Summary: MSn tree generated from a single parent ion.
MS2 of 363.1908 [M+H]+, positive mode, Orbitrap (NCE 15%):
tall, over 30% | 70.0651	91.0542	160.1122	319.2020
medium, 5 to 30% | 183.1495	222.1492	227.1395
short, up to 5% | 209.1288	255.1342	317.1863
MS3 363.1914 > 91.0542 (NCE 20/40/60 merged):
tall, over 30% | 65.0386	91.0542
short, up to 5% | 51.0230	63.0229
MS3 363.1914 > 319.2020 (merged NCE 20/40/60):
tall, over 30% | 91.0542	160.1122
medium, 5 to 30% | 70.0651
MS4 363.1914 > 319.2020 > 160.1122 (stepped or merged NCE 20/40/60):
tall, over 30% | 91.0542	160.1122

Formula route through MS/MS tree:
C19H27N2O5+ -(C12H20N2O5)-> C7H7+
C19H27N2O5+ -(CO2)-> C18H27N2O3+ -(C7H13NO3)-> C11H14N+
Based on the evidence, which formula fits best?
C19H26N2O5
Top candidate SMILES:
CC(C)CC(NC(=O)C1CCCN1C(=O)OCc1ccccc1)C(=O)O
Compound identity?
Prolylleucine
